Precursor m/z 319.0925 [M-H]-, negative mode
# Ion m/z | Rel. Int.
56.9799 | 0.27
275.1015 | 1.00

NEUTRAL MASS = 320.0995
FORMULA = C16H17FN2O2S
PRECURSOR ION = C16H16FN2O2S-
SMILES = O=C(O)c1csc(CN2CCCC2Cc2ccc(F)cc2)n1
INSTRUMENT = Orbitrap ID-X
COLLISION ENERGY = merged NCE 20/30/60
